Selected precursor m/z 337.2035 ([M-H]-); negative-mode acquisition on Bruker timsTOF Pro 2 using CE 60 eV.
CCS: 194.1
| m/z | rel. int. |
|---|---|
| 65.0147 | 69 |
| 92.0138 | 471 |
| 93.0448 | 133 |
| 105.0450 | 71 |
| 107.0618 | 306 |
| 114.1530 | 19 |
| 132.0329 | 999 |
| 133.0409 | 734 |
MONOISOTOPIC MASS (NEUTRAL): 338.2107
Anyone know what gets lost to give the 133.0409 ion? C13H20N2
Based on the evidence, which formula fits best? C20H26N4O
Note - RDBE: 10
SMILES: CC1CN(Cc2ccccc2)CCCN1C(=O)C1CC1c1c[nH]cn1
